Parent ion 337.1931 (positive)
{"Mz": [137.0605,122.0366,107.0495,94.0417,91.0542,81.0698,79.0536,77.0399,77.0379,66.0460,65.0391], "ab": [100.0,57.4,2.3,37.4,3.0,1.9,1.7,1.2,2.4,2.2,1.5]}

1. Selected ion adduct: [M+H]+
2. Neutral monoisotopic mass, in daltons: 336.1849
3. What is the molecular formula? C18H25FN2O3
4. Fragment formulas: 122.0366 C7H6O2+; 94.0417 C6H6O+
5. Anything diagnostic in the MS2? 107.0495 = hydroxybenzyl, 91.0542 = benzyl/tropylium, 77.0379 = phenyl
6. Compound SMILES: COc1cc(CNC(=O)C2(F)CCNC2)ccc1OC1CCCC1
7. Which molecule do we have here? N-{[4-(cyclopentyloxy)-3-methoxyphenyl]methyl}-3-fluoropyrrolidine-3-carboxamide
8. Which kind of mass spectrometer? Bruker timsTOF Pro 2
9. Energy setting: 60 eV
10. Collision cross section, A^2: 196.2
